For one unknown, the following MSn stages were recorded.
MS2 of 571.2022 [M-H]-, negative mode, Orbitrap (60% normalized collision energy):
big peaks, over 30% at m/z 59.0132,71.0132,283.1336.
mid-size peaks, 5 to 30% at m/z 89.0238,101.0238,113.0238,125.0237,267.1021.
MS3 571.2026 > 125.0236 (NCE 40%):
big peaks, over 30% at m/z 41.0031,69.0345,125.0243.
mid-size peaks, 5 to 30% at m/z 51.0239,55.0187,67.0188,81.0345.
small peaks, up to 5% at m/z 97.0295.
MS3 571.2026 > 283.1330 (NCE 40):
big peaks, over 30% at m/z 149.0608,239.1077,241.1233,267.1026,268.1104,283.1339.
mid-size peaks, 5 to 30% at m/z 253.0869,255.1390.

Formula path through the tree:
C26H35O14- -(C20H30O11)-> C6H5O3-
C26H35O14- -(C8H16O11)-> C18H19O3-
Formula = C26H36O14
Np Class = Terpenoids / Triterpenoids / Quassinoids
Smiles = C=C1C(O)C2(O)OCC34C(CC5C(C)=CC(OC6OC(CO)C(O)C(O)C6O)C(O)C5(C)C23)OC(=O)C(O)C14O
Name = Eurycomanol 2-O-
